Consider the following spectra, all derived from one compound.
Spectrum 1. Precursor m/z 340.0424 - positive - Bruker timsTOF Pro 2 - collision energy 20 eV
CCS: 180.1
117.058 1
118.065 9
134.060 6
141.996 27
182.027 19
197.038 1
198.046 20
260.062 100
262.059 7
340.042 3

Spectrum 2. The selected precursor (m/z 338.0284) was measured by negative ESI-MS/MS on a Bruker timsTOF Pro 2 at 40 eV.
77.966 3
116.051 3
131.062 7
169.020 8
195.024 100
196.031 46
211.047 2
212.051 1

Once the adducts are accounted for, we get 339.0351 from 340.0424 as [M+H]+, 339.0357 from 338.0284 as [M-H]-.
FORMULA: C13H13N3O4S2
FRAGMENTS: from the [M-H]- precursor, 196.031 C8H8N2O2S-; 195.024 C8H7N2O2S-; 169.020 C7H7NO2S-
SMILES: NS(=O)(=O)c1ccc2c(c1)CCN2Cc1csc([N+](=O)[O-])c1
